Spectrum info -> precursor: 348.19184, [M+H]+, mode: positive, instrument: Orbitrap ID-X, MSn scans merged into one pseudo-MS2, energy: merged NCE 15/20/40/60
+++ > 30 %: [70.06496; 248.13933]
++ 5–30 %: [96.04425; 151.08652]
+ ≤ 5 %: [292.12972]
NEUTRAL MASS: 347.1845
FORMULA: C18H25N3O4
FRAGMENTS: 248.13933 C13H18N3O2+, 96.04425 C5H6NO+, 70.06496 C4H8N+
RDBE: 8
SMILES: CC(C)(C)OC(=O)N1CCCC1C(=O)N1CC(Oc2cccnc2)C1
